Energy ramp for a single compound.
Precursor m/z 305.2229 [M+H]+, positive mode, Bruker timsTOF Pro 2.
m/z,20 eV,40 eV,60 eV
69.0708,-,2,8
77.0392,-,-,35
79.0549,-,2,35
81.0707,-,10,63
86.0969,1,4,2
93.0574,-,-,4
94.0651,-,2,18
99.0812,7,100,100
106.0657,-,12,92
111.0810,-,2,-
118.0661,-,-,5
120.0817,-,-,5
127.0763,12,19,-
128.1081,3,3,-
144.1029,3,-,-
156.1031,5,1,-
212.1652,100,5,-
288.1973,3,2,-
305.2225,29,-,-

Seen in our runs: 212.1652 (C12H22NO2+) tops the low-energy scan, 99.0812 (C6H11O+) tops the high-energy scan.
Question: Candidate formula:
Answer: C18H28N2O2
Question: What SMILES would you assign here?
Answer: CC(C)C(CNC(=O)C1CCOCC1C)Nc1ccccc1
